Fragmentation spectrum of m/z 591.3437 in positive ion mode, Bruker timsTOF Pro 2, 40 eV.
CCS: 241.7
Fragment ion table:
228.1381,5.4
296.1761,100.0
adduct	[2M+H]+
formula	C18H21N3O
fragments	296.1761 C18H22N3O+; 228.1381 C15H18NO+
smiles	O=C(c1cccc(Cn2ccnc2)c1)N1CCCC12CCC2
